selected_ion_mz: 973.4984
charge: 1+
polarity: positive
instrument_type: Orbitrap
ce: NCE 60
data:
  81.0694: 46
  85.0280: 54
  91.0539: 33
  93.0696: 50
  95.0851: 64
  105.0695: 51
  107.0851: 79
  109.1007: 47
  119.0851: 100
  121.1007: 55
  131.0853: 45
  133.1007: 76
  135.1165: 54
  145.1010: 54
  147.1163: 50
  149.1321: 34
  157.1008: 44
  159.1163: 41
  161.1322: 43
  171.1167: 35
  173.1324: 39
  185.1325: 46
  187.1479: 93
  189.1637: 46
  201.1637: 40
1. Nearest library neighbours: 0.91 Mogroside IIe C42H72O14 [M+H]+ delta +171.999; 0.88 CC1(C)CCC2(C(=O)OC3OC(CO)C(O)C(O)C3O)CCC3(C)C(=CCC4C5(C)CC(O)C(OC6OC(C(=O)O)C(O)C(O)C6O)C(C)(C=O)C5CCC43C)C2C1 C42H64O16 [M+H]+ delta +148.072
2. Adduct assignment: [M+H]+
3. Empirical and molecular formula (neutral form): C48H76O20
4. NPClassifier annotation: Terpenoids / Triterpenoids / Lupane triterpenoids
5. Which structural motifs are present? carboxylic acid, ester, alcohol, glycoside, steroid-type tetracycle
6. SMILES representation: C1CC2C(C)(C)OC(CC(=O)O)C2(C)C2C(O)CC3C4C(C(=C)C)CCC4(C(=O)OC4OC(COC5OC(CO)C(OC6OC(C)C(O)C(O)C6O)C(O)C5O)C(O)C(O)C4O)CCC3(C)C12C
7. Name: Isochiisanoside
8. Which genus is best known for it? Eleutherococcus
